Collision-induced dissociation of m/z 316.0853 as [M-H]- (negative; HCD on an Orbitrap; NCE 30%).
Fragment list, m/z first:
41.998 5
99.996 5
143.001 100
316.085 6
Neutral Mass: 317.0931
Formula: C16H16ClN3O2
Fragments: 143.001 C5H4ClN2O-; 99.996 C4H3ClN-; 41.998 CNO-
Diagnostic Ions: 41.998 = cyanate
Smiles: Clc1c[nH]c(C(=O)NC2CCC(=O)NC2c2ccccc2)c1
